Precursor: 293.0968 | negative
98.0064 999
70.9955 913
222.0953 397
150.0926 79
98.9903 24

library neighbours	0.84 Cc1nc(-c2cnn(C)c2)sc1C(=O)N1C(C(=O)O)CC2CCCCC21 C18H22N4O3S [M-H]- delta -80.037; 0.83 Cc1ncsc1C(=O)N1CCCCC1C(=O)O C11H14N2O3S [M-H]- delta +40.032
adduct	[M-H]-
neutral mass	294.1038
formula	C14H18N2O3S
smiles	Cc1ncsc1C(=O)N1C(C(=O)O)CC2CCCCC21
name	1-(4-methyl-1,3-thiazole-5-carbonyl)-octahydro-1H-indole-2-carboxylic acid
instrument	Bruker timsTOF Pro 2
collision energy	40 eV
ccs	179.2
